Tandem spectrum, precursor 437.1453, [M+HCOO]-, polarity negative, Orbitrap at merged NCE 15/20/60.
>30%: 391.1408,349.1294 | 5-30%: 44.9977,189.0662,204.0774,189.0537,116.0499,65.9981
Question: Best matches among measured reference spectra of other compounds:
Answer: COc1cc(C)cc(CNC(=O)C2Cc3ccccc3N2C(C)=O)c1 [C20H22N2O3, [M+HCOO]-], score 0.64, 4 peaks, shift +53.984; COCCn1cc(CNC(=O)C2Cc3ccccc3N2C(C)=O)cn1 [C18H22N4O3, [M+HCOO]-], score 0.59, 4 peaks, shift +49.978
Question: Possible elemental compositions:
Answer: C16H28F4O2S2 (+1.1 ppm), C14H31ClFN2O3PS (+1.4 ppm), C19H19F3N4O2 (+2.8 ppm), C13H21F5N4O4 (-3.1 ppm), C21H20N4O4 (-3.5 ppm); 70 CHNOPSFCl formulas within 5 ppm
Question: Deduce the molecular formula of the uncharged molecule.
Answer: C21H20N4O4
Question: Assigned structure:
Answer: C(C)(=O)N1c2ccccc2CC1c1nc(CC(=O)Nc2ccccc2OC)no1
